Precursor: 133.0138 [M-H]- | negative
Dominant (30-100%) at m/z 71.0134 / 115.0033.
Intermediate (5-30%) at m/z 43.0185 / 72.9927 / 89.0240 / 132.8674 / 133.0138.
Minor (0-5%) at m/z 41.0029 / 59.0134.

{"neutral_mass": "134.0215", "formula": "C4H6O5", "fragments": "115.0033 C4H3O4-; 89.0240 C3H5O3-; 72.9927 C2HO3-; 71.0134 C3H3O2-; 43.0185 C2H3O-", "neutral_losses": "H2O (water) to 115.0033, CO2 (carbon dioxide) to 89.0240, C2H4O2 (acetic acid) to 72.9927", "class": "Hydroxy acids and derivatives / Beta hydroxy acids and derivatives", "smiles": "O=C(O)CC(O)C(=O)O", "name": "malic acid", "reported_from": "Vaccinium macrocarpon, Caenorhabditis elegans, Rheum rhabarbarum, among others", "instrument": "Orbitrap ID-X", "collision_energy": "30% (normalized)"}
